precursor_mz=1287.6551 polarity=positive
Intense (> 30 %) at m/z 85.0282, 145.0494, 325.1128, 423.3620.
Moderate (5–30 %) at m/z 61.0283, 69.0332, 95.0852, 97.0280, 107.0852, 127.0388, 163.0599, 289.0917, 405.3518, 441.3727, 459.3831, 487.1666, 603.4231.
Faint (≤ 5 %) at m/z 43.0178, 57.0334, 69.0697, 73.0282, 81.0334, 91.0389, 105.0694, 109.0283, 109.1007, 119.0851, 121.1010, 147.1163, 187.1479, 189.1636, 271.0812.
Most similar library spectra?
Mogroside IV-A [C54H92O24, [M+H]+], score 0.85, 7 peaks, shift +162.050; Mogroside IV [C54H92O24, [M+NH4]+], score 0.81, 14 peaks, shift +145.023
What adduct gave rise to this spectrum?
[M+H]+
Molecular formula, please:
C60H102O29
Molecular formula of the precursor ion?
C60H103O29+
Label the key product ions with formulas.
487.1666 C18H31O15+, 325.1128 C12H21O10+, 289.0917 C12H17O8+, 163.0599 C6H11O5+, 145.0494 C6H9O4+, 127.0388 C6H7O3+, 85.0282 C4H5O2+, 69.0332 C4H5O+
What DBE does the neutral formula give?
10
Which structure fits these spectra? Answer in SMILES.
CC(CCC(OC1OC(COC2OC(CO)C(O)C(O)C2O)C(O)C(O)C1OC1OC(CO)C(O)C(O)C1O)C(C)(C)O)C1CCC2(C)C3CC=C4C(CCC(OC5OC(CO)C(OC6OC(CO)C(O)C(O)C6O)C(O)C5O)C4(C)C)C3(C)C(O)CC12C
Molecule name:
Isomogroside V
Instrument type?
Orbitrap ID-X, MSn scans merged into one pseudo-MS2
Which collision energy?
NCE 15/20/40/60 merged
